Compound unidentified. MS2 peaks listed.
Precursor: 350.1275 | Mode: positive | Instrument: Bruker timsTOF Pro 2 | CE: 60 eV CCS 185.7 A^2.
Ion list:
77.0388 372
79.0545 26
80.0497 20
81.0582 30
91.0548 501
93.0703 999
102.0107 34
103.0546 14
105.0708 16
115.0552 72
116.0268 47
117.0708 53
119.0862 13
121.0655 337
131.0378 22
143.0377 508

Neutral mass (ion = [M+H]+): 350.1275 - 1.0073 = 349.1202 Da.
Filtering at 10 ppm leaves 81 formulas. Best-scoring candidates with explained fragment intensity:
C13H21F2N5S2 -1.2 ppm, 100%
C12H17F2N5O5 +1.3 ppm, 100%
C15H19N5O3S -1.8 ppm, 100%
C17H20ClN3O3 +2.6 ppm, 100%
C23H15N3O -3.7 ppm, 100%
Both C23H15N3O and C17H20ClN3O3 rationalize the MS/MS pattern to the same extent, and the correct formula is C17H20ClN3O3 (+2.6 ppm, RDBE 9).
Key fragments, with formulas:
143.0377 C6H8ClN2+, loss of C11H13NO3
121.0655 C8H9O+, loss of C9H12ClN3O2
117.0708 C9H9+, loss of C8H12ClN3O3
115.0552 C9H7+, loss of C8H14ClN3O3
93.0703 C7H9+, loss of C10H12ClN3O3
91.0548 C7H7+, loss of C10H14ClN3O3; benzyl/tropylium
77.0388 C6H5+, loss of C11H16ClN3O3; phenyl
Substructure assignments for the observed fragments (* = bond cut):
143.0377 *Cn1nc(C)c(Cl)c1C
117.0708 *CC(*)c1ccccc1C
115.0552 *CC(*)c1ccccc1C
93.0703 *c1ccccc1C
Output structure Cc1ccccc1C(CC(=O)O)NC(=O)Cn1nc(C)c(Cl)c1C, formula C17H20ClN3O3.
